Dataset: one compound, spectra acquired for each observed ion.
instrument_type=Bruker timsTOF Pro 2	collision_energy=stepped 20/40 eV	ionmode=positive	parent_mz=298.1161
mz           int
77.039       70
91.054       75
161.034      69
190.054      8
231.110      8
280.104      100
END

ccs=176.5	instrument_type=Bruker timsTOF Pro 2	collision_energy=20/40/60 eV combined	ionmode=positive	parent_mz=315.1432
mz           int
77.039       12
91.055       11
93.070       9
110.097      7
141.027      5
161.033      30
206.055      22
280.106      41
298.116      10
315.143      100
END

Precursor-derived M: 314.1354 from 298.1161 as [M+H-NH3]+; 314.1359 from 315.1432 as [M+H]+.
{"formula": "C14H17F3N4O", "fragments": "from the [M+H-NH3]+ precursor, 280.104 C14H13F3N3+, 161.034 C6H4F3N2+, 91.054 C7H7+, 77.039 C6H5+", "name": "N-{3-aminospiro[3.3]heptan-1-yl}-4-methyl-6-(trifluoromethyl)pyrimidine-2-carboxamide", "smiles": "C12(CCC1)C(N)CC2NC(=O)c1nc(C)cc(C(F)(F)F)n1"}
